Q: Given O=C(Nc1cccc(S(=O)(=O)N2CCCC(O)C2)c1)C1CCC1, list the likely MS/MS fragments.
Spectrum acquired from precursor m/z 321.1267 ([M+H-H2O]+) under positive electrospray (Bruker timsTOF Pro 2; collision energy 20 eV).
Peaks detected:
# LARGE
98.0603 174.0922 206.0641 224.0747 267.0803 321.1276
# MEDIUM
82.0653 83.0732 238.0544 255.0804 257.1643
# SMALL
178.0667
